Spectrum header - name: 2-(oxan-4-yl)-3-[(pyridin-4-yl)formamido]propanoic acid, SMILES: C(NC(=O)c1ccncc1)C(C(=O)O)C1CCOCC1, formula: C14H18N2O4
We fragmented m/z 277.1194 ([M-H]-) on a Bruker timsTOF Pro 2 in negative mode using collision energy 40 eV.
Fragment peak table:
over 30%: 121.040 [C6H5N2O-]. 5 to 30%: 78.036 [C5H4N-]; 143.071 [C7H11O3-].
